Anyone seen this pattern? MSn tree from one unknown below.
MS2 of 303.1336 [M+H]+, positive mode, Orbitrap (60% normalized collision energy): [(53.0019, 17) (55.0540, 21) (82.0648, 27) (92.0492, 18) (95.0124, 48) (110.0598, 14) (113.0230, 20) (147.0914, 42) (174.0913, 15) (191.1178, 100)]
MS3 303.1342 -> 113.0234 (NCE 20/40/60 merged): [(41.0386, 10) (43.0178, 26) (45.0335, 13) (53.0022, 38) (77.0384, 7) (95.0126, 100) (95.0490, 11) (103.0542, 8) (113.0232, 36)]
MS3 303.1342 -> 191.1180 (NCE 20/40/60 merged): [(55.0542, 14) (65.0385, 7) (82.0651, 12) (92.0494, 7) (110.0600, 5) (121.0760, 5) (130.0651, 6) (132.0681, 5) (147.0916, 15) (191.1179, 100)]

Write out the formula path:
C16H19N2O4+ -(C11H14N2O)-> C5H5O3+
C16H19N2O4+ -(C5H4O3)-> C11H15N2O+
FORMULA	C16H18N2O4
SMILES	O=C1CCCCN1c1cccc(NC(=O)C2(C(=O)O)CC2)c1
